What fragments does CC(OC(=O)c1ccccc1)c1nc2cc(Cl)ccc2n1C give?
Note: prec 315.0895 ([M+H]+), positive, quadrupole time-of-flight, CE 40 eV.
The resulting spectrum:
#m/z|intensidad
126.011|0.05
153.022|0.05
157.077|0.05
158.085|0.08
165.022|0.07
178.029|0.05
193.053|1.00
Collision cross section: 174.5
